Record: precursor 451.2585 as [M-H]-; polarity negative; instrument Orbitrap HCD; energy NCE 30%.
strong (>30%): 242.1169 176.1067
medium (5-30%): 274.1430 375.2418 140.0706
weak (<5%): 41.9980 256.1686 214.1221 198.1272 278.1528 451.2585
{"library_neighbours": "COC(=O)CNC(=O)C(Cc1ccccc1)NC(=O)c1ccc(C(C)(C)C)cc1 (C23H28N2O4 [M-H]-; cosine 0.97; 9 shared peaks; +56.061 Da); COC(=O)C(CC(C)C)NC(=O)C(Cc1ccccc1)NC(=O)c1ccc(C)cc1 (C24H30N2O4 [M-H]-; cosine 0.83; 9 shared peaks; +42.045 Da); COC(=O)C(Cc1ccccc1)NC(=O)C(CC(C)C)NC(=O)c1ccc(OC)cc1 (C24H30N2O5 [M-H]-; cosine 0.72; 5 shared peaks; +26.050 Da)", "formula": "C27H36N2O4", "fragments": "375.2418 C25H31N2O-, 274.1430 C16H20NO3-, 242.1169 C15H16NO2-, 176.1067 C11H14NO-, 140.0706 C7H10NO2-", "groups": "ester; amide; methoxy; benzene ring", "smiles": "O=C(NC(CC(C)C)C(=O)OC)C(Cc1ccccc1)NC(=O)c1ccc(C(C)(C)C)cc1"}
